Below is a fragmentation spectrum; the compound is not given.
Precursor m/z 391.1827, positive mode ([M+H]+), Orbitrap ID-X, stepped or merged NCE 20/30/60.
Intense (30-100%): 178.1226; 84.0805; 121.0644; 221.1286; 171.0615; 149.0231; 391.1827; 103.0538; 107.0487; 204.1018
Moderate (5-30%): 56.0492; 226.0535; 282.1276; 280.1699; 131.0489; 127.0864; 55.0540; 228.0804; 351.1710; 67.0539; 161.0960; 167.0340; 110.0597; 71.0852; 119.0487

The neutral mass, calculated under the [M+H]+ assumption, is 391.1827 - 1.0073 = 390.1754 Da.
Within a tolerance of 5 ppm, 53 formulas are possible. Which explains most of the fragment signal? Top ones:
C21H24F2N2O3 -0.2 ppm, 96%
C14H24F2N8OS -2.0 ppm, 94%
C18H25F3N2O4 -3.1 ppm, 93%
Looks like C21H24F2N2O3 is the answer: fragments fit, -0.2 ppm, RDBE 10.
The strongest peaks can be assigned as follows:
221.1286 C12H17N2O2+, loss of C9H8F2O
204.1018 C12H14NO2+, loss of C9H11F2NO
178.1226 C11H16NO+, loss of C10H9F2NO2
171.0615 C9H9F2O+, loss of C12H16N2O2
121.0644 C8H9O+, loss of C13H16F2N2O2
107.0487 C7H7O+, loss of C14H18F2N2O2
103.0538 C8H7+, loss of C13H18F2N2O3
84.0805 C5H10N+, loss of C16H15F2NO3; tetrahydropyridinium (piperidine type)
56.0492 C3H6N+, loss of C18H19F2NO3
Explained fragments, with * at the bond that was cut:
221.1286 *NC(=O)N1CCC(c2ccc(O)cc2)CC1
204.1018 *C(=O)N1CCC(c2ccc(O)cc2)CC1
178.1226 *N1CCC(c2ccc(O)cc2)CC1
171.0615 *C(C)c1cccc(OC(F)F)c1
It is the C21H24F2N2O3 compound drawn as CC(NC(=O)N1CCC(c2ccc(O)cc2)CC1)c1cccc(OC(F)F)c1.
